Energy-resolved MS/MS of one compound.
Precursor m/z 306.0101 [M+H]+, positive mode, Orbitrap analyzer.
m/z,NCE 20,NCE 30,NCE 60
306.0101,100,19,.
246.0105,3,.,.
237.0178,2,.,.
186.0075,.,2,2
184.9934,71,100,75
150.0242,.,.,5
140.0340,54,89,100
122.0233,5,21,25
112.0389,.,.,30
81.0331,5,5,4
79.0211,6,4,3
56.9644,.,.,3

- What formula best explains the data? C13H8ClN3O2S
- Which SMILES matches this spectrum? O=C(Nc1nc2c(Cl)cccc2s1)c1ccc[nH]c1=O
